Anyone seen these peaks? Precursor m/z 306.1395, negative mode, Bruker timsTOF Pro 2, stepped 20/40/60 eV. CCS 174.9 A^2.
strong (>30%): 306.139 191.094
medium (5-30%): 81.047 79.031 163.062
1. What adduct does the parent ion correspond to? [M-H]-
2. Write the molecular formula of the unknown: C14H21N5OS
3. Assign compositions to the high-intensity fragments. 81.047 C4H5N2-; 79.031 C4H3N2-
4. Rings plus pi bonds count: 7
5. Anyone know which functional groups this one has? imidazole
6. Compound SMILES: n1ccn(C)c1C1OCCC1Nc1nc(C(C)(C)C)ns1
